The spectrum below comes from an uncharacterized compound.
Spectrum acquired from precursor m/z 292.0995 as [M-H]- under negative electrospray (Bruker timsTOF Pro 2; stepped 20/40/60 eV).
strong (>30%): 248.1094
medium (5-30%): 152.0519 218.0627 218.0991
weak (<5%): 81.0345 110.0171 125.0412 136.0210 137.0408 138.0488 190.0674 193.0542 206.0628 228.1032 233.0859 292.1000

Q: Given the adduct [M-H]-, what is the neutral mass? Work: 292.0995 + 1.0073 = 293.1068 Da.
Accurate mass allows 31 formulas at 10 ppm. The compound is C15H16FNO4 (+1.5 ppm, 8 rings plus double bonds).
Going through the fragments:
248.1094 C14H15FNO2-, loss of carbon dioxide (CO2)
228.1032 C14H14NO2-, loss of CHFO2
218.0991 C13H13FNO-, loss of C2H2O3
218.0627 C12H9FNO2-, loss of C3H6O2
152.0519 C8H7FNO-, loss of C7H8O3
125.0412 C7H6FO-, loss of C8H9NO3
110.0171 C6H3FO-, loss of C9H12NO3
Confirmed: COc1ccc(C(C)NCc2ccc(C(=O)O)o2)cc1F (C15H16FNO4).
